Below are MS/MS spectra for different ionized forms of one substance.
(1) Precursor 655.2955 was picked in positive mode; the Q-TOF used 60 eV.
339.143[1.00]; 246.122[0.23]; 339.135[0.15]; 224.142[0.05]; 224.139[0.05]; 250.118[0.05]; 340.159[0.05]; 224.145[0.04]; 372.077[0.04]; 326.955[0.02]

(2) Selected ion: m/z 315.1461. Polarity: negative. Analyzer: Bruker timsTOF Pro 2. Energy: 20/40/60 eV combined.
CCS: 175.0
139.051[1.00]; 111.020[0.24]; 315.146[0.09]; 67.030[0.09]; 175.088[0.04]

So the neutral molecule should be 316.1531 from 655.2955 as [2M+Na]+; 316.1534 from 315.1461 as [M-H]-.
1. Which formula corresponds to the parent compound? C16H20N4O3
2. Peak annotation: from the [2M+Na]+ precursor, 339.143 C16H20N4NaO3+; 250.118 C12H16N3O3+; 246.122 C11H17N3NaO2+; 224.139 C11H18N3O2+
3. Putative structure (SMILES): [nH]1cccc1C(=O)N1CCCC(n2cc(C(=O)OCC)cn2)C1
